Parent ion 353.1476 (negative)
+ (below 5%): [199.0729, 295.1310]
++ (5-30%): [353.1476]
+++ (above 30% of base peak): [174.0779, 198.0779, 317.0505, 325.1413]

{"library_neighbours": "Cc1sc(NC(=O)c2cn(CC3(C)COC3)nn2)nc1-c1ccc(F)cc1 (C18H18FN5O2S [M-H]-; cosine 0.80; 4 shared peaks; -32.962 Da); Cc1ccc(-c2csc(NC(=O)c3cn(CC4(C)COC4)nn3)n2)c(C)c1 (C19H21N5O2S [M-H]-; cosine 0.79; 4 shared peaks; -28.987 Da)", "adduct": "[M-H]-", "neutral_mass": "354.1553", "formula": "C16H18N8O2", "groups": "amide, benzene ring", "smiles": "n1nn(CC2(C)COC2)cc1C(=O)Nc1cccc(-c2nnnn2C)c1", "instrument": "Orbitrap ID-X", "collision_energy": "NCE 15%"}
